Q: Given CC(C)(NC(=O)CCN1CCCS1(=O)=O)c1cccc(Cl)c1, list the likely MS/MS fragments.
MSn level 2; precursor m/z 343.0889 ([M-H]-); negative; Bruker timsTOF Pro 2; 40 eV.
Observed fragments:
{"MZ": [63.963,64.971,90.987,91.981,120.013],
 "abundance": [4,14,4,12,100],
 "assignment": ["O2S-","HO2S-","C2H3O2S-","CH2NO2S-","C3H6NO2S-"]}
